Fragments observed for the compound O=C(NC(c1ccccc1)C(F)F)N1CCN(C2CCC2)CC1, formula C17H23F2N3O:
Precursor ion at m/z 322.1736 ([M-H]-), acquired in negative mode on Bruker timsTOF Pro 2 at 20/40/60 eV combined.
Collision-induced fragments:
strong (>30%): 282.160 302.169 322.174
medium (5-30%): 107.062 116.050 117.034 254.129
Collision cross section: 182.2
